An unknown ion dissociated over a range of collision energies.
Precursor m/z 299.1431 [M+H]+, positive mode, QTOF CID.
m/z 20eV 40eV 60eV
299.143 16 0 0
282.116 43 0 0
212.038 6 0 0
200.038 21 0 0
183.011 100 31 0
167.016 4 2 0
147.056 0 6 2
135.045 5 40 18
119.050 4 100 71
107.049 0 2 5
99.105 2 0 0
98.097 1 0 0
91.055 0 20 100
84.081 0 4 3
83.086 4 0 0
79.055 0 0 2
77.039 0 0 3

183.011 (C8H7O3S+) is most intense at low collision energy but is overtaken by 91.055 (C7H7+) at high collision energy.
fragments	282.116 C14H20NO3S+, 200.038 C8H10NO3S+, 183.011 C8H7O3S+, 119.050 C8H7O+, 91.055 C7H7+
formula	C14H22N2O3S
smiles	CCC(N)(CC)CNS(=O)(=O)c1ccc2c(c1)CCO2
name	N-(2-amino-2-ethylbutyl)-2,3-dihydro-1-benzofuran-5-sulfonamide
